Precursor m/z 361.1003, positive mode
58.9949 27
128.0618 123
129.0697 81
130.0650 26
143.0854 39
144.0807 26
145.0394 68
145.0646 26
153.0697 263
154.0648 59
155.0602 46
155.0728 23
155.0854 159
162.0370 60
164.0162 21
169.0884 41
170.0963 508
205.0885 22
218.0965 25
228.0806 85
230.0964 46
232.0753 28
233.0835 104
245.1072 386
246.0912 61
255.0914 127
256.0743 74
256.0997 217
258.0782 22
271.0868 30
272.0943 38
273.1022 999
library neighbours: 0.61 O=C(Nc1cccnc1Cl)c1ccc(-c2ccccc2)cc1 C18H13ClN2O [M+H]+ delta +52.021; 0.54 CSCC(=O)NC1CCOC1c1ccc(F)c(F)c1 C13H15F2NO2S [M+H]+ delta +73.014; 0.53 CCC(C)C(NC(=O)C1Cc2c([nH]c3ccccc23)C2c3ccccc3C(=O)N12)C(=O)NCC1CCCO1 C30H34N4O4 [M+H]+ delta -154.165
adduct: [M+H]+
formula: C21H16N2O2S
fragments: 273.1022 C18H13N2O+, 245.1072 C17H13N2+, 170.0963 C12H12N+
smiles: CC1SC2(C(=O)Nc3ccccc32)N(c2ccc3ccccc3c2)C1=O
instrument: Orbitrap ID-X
collision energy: NCE 60%
